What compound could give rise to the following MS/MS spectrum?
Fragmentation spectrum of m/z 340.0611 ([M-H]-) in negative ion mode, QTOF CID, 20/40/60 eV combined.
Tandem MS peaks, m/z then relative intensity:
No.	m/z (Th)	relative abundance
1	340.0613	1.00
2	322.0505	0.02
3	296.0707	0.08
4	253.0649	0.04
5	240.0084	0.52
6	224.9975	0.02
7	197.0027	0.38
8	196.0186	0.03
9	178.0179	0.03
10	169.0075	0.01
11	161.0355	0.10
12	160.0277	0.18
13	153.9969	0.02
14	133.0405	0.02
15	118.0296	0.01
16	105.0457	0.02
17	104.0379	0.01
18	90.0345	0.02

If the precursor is [M-H]-, then M = 340.0611 + 1.0073 = 341.0684 Da.
96 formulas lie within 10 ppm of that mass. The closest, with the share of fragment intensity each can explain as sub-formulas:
C11H9F2N7O4 -0.1 ppm, 100%
C13H15N3O6S +0.6 ppm, 100%
C12H13FN5O4P -1.6 ppm, 100%
C15H12N5O3P +1.8 ppm, 100%
Tie-break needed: C13H15N3O6S = C11H9F2N7O4 on fragment coverage. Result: C13H15N3O6S (+0.6 ppm, RDBE 8).
Consistent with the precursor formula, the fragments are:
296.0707 C12H14N3O4S-, loss of carbon dioxide (CO2)
240.0084 C8H6N3O4S-, loss of C5H8O2
197.0027 C7H5N2O3S-, loss of C6H9NO3
178.0179 C5H8NO4S-, loss of C8H6N2O2
161.0355 C8H5N2O2-, loss of C5H9NO4S
Substructures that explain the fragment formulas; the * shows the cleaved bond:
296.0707 *CC(C)CNS(=O)(=O)c1ccc2[nH]c(=O)[nH]c(=O)c2c1
240.0084 *NS(=O)(=O)c1ccc2[nH]c(=O)[nH]c(=O)c2c1
178.0179 *S(=O)(=O)NCC(C)CC(=O)O
161.0355 *c1ccc2[nH]c(=O)[nH]c(=O)c2c1
The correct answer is 4-(2,4-dioxo-1,2,3,4-tetrahydroquinazoline-6-sulfonamido)-3-methylbutanoic acid, C13H15N3O6S, SMILES CC(CNS(=O)(=O)c1ccc2[nH]c(=O)[nH]c(=O)c2c1)CC(=O)O.
